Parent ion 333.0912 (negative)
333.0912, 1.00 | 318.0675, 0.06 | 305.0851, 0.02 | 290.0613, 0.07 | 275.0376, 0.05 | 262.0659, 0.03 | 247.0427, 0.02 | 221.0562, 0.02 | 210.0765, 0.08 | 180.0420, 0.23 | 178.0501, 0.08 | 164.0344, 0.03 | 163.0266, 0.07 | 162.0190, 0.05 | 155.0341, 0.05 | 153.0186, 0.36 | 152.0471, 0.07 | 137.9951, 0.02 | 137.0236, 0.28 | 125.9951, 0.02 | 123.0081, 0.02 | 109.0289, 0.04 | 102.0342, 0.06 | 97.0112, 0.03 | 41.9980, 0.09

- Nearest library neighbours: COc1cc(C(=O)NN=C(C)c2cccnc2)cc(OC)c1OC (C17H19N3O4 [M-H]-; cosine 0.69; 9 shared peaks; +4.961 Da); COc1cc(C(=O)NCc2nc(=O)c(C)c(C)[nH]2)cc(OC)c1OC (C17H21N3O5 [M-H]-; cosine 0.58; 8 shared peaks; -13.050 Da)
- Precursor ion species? [M-H]-
- Formula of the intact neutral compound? C16H18N2O4S
- Precursor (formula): C16H17N2O4S-
- Annotate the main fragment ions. 318.0675 C15H14N2O4S-; 210.0765 C10H12NO4-; 180.0420 C9H8O4-; 178.0501 C9H8NO3-; 164.0344 C8H6NO3-; 152.0471 C8H8O3-; 41.9980 CNO-
- List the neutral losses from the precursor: CH3 (a methyl radical) to 318.0675
- Functional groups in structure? amide; methoxy; benzene ring; thiophene
- Give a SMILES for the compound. COc1cc(C(=O)NN=Cc2ccsc2C)cc(OC)c1OC
- Instrument: Orbitrap ID-X
- CE: NCE 20/30/60 merged
